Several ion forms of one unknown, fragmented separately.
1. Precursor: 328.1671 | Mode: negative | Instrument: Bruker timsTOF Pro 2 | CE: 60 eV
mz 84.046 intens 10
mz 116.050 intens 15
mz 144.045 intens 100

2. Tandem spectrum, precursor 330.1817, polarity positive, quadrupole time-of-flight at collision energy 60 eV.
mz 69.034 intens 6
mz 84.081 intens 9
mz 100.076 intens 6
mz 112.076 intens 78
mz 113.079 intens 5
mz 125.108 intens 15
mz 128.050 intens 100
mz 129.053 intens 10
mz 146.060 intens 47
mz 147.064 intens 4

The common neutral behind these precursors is 329.1744 from 328.1671 as [M-H]-, 329.1744 from 330.1817 as [M+H]+.
1. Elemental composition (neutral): C18H23N3O3
2. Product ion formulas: from the [M+H]+ precursor, 146.060 C9H8NO+, 128.050 C9H6N+, 125.108 C7H13N2+, 112.076 C6H10NO+, 84.081 C5H10N+
3. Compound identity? N-methyl-2-(2-oxo-1,2,3,4-tetrahydroquinolin-4-yl)-N-[2-(2-oxopyrrolidin-1-yl)ethyl]acetamide
4. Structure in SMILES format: CN(CCN1CCCC1=O)C(=O)CC1CC(=O)Nc2ccccc21
